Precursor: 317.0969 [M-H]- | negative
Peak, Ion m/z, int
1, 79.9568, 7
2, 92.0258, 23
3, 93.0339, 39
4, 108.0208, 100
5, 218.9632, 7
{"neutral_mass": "318.1038", "candidate_formulas": "C16H18N2O3S (+1.1 ppm), C11H19ClN6OS (+3.8 ppm), C10H21Cl2FN4O2 (+5.1 ppm); 63 CHNOPSFCl formulas within 10 ppm", "formula": "C16H18N2O3S", "smiles": "c1(C2CCN(S(=O)(=O)c3ccccc3O)CC2)ccncc1", "instrument": "Bruker timsTOF Pro 2", "collision_energy": "60 eV", "ccs": "181.6"}
